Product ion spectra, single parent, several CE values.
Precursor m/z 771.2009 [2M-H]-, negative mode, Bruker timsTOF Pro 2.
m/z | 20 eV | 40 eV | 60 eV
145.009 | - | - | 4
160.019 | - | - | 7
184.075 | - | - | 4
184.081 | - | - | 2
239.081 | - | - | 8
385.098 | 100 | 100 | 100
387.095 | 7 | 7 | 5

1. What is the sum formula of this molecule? C18H18N4O4S
2. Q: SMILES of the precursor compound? Cn1cnc(S(=O)(=O)NCC(=O)Nc2ccc(Oc3ccccc3)cc2)c1
